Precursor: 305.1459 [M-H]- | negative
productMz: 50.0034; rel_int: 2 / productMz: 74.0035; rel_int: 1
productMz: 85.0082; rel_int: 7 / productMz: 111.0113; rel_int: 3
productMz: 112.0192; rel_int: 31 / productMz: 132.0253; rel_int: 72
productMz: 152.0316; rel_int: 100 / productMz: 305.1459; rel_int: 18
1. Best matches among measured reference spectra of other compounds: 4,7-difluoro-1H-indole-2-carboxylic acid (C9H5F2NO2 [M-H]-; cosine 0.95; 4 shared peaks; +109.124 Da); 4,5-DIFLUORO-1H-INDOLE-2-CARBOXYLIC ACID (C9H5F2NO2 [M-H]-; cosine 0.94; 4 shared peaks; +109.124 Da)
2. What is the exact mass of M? 306.1544
3. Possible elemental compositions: C13H27N2O2PS (+0.3 ppm), C12H23FN4O2S (+2.0 ppm), C11H22N4O6 (-2.5 ppm), C17H20F2N2O (-3.9 ppm), C16H28Cl2O (+4.8 ppm); 11 CHNOPSFCl formulas within 5 ppm
4. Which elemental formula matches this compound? C17H20F2N2O
5. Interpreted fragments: 152.0316 C8H4F2N-, 132.0253 C8H3FN-, 112.0192 C8H2N-
6. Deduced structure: CC1(C)CCC(NC(=O)c2cc3c(F)cc(F)cc3[nH]2)CC1
7. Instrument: Orbitrap ID-X, MSn scans merged into one pseudo-MS2
8. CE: NCE 20/40/45/60 merged
